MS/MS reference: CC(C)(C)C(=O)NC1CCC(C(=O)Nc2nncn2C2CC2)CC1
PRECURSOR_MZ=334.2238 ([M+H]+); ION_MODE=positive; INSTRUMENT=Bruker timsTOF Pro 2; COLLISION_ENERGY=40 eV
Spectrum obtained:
strong (>30%): 125.0828 [C5H9N4+]
medium (5-30%): 102.0920 [C5H12NO+] 182.1544 [C11H20NO+] 81.0706 [C6H9+] 151.0620 [C6H7N4O+]
weak (<5%): 233.1403 [C12H17N4O+]
CCS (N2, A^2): 186.9
